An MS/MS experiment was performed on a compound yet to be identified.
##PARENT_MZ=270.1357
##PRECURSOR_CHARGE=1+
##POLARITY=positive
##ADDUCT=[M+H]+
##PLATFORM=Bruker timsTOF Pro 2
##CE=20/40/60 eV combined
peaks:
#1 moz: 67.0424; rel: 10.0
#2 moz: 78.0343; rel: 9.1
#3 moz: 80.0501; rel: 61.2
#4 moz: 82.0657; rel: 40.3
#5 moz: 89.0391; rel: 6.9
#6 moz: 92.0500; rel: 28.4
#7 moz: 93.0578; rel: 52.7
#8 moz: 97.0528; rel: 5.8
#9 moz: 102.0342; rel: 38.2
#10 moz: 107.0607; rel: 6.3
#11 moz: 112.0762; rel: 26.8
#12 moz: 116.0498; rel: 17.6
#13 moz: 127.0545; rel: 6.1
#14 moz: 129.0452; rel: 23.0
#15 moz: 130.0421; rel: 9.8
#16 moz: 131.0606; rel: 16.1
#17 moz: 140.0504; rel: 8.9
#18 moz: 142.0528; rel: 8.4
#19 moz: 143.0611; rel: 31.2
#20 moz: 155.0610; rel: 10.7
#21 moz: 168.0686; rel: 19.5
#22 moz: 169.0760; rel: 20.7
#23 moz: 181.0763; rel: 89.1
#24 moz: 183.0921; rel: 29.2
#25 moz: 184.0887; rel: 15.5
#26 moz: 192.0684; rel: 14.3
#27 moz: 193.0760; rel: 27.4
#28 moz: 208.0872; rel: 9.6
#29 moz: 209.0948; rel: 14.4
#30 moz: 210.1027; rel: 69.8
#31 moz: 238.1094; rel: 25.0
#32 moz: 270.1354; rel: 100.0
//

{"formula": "C14H15N5O", "smiles": "COC1CN(c2ccc(C#N)cc2)CC1c1c[nH]nn1"}
